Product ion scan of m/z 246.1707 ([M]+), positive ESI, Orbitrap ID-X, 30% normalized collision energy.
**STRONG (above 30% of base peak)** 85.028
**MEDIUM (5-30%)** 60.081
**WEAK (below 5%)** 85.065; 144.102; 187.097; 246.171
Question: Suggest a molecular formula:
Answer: C12H24NO4+
Question: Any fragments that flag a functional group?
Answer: 85.028 = acylcarnitine marker, 60.081 = protonated trimethylamine
Question: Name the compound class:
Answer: Fatty Acyls / Fatty acid esters
Question: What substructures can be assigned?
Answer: carboxylic acid; ester; quaternary ammonium
Question: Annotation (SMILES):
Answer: CCCCC(=O)OC(CC(=O)O)C[N+](C)(C)C
Question: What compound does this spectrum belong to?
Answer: Valerylcarnitine
